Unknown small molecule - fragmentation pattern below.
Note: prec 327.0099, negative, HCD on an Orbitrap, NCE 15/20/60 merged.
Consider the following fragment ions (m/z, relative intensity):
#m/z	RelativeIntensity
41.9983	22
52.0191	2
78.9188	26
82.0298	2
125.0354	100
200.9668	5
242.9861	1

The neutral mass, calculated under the [M-H]- assumption, is 327.0099 + 1.0073 = 328.0172 Da.
The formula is C11H13BrN4O3 (+0.2 ppm, RDBE 7).
Product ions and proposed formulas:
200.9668 C6H6BrN2O-, loss of C5H6N2O2
125.0354 C5H5N2O2-, loss of C6H7BrN2O
78.9188 Br-, loss of C11H12N4O3; bromide
41.9983 CNO-, loss of C10H12BrN3O2; cyanate
Fragment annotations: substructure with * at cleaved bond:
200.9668 *Nc1cc(Br)cn(C)c1=O
125.0354 *C(=O)NC1(C(N)=O)CC1
All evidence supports C11H13BrN4O3 with the connectivity Cn1cc(Br)cc(NC(=O)NC2(C(N)=O)CC2)c1=O.
